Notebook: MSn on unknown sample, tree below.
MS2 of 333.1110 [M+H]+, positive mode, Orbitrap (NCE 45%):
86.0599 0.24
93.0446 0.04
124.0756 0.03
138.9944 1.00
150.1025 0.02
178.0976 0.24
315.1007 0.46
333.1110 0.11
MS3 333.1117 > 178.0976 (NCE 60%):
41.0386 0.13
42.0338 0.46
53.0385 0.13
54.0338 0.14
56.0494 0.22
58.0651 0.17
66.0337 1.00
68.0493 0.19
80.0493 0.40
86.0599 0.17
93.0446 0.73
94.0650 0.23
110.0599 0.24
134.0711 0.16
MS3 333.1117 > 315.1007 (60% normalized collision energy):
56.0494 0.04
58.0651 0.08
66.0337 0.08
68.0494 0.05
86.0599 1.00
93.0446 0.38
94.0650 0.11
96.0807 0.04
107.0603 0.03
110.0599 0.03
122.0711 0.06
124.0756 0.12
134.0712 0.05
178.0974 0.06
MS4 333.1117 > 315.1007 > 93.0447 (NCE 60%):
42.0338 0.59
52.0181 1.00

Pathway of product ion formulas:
C16H18ClN4O2+ -(C7H6ClNO)-> C9H12N3O+
C16H18ClN4O2+ -(H2O)-> C16H16ClN4O+ -(C11H11ClN2O)-> C5H5N2+
formula	C16H17ClN4O2
smiles	O=C(NCc1nccc(N2CCOCC2)n1)c1ccccc1Cl
